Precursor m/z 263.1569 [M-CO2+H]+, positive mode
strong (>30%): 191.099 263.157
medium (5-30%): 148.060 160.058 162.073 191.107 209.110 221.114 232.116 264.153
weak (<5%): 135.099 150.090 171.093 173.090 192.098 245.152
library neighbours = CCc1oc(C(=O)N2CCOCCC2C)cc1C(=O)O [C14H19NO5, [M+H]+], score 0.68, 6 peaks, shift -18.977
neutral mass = 306.1391
candidate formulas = C13H20F2N2O4 (+1.1 ppm), C11H22F4N2OS (+1.8 ppm), C9H19FN8OS (+2.6 ppm), C14H16F2N6 (-3.3 ppm), C13H24Cl2N4 (+5.4 ppm); 34 CHNOPSFCl formulas within 10 ppm
formula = C13H20F2N2O4
precursor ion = C12H21F2N2O2+
fragments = 232.116 C11H16F2NO2+; 209.110 C8H15F2N2O2+; 191.099 C8H13F2N2O+; 171.093 C8H12FN2O+; 162.073 C7H10F2NO+; 160.058 C7H8F2NO+; 148.060 C6H8F2NO+
neutral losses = CH5N (methylamine) to 232.116
rdbe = 4
smiles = CNC(=O)C(F)(F)C1(O)CCN(C(=O)OCC2CC2)CC1
instrument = Bruker timsTOF Pro 2
collision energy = 20 eV
ccs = 156.8
